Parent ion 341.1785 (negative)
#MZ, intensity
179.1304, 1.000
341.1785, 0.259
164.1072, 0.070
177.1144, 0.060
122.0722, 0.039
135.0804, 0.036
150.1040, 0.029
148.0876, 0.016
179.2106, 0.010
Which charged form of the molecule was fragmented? [M-H]-
Calc. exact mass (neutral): 342.1856
Formula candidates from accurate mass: C19H23FN4O (+0.5 ppm), C15H32Cl2N2O2 (+4.9 ppm), C13H28ClFN4O3 (+7.0 ppm); 42 CHNOPSFCl formulas within 10 ppm
Elemental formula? C19H23FN4O
Note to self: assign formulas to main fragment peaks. 179.1304 C9H15N4-, 177.1144 C9H13N4-, 135.0804 C9H11O-, 122.0722 C6H8N3-
Inferred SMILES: CCc1nc(C2CCN(C(=O)C3CCc4cc(F)ccc43)CC2)n[nH]1
Which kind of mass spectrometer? Bruker timsTOF Pro 2
CE: stepped 20/40/60 eV
CCS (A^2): 191.3
